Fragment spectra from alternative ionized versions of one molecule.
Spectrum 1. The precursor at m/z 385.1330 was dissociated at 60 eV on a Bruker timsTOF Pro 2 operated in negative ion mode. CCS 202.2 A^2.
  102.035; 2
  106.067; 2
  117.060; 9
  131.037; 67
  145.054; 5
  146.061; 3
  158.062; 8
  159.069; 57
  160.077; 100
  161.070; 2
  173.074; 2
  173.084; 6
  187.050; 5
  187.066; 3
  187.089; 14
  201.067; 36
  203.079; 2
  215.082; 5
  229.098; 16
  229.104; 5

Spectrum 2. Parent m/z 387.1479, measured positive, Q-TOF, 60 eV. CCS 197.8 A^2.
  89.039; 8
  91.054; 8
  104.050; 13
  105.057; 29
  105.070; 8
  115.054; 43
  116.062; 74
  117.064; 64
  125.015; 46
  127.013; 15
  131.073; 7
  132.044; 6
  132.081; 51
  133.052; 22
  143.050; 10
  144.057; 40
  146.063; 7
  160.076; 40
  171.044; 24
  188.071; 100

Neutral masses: 386.1403 from 385.1330 as [M-H]-; 386.1406 from 387.1479 as [M+H]+.
1. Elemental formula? C21H23ClN2O3
2. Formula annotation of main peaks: from the [M-H]- precursor, 229.098 C13H13N2O2-; 201.067 C11H9N2O2-; 187.089 C11H11N2O-; 160.077 C10H10NO-; 117.060 C8H7N-
3. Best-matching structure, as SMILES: O=C1CCCc2cc(C(=O)N(CCCO)Cc3cccc(Cl)c3)ccc2N1
4. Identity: N-[(3-chlorophenyl)methyl]-N-(3-hydroxypropyl)-2-oxo-2,3,4,5-tetrahydro-1H-1-benzazepine-7-carboxamide
